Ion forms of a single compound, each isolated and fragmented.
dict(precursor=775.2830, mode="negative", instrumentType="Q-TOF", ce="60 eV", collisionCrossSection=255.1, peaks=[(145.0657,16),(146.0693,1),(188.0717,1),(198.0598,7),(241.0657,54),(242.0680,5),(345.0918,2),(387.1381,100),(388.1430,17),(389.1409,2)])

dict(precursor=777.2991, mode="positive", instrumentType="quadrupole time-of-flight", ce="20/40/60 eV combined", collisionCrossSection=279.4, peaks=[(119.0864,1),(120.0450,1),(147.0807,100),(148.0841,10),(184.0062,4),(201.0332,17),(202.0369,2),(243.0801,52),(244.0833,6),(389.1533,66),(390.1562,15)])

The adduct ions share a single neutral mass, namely 388.1451 from 775.2830 as [2M-H]-; 388.1459 from 777.2991 as [2M+H]+.
So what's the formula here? C20H24N2O4S
Major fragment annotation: from the [2M+H]+ precursor, 389.1533 C20H25N2O4S+, 243.0801 C10H15N2O3S+, 184.0062 C7H6NO3S+, 147.0807 C10H11O+
Resolved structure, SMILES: N(C(=O)c1cccc(S(=O)(=O)NC(C)C)c1)C1CCCc2c(O)cccc21
